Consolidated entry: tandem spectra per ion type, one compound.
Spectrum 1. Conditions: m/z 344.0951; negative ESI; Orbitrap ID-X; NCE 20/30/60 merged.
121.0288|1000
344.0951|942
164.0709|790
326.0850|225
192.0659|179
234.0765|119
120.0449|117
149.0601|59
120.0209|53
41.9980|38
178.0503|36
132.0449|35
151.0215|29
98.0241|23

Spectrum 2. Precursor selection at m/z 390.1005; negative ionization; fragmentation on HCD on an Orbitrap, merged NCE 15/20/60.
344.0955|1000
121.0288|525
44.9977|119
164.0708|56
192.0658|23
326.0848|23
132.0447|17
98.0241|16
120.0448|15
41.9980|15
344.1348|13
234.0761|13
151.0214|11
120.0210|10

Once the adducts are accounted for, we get 345.1024 from 344.0951 as [M-H]-, 345.1023 from 390.1005 as [M+HCOO]-.
Question: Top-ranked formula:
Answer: C18H19NO4S
Question: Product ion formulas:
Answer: from the [M+HCOO]- precursor, 344.0955 C18H18NO4S-, 164.0708 C9H10NO2-, 121.0288 C7H5O2-, 44.9977 CHO2-
Question: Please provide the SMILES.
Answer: COC(=O)c1ccc(C(=O)NCC2(O)CCCc3sccc32)cc1
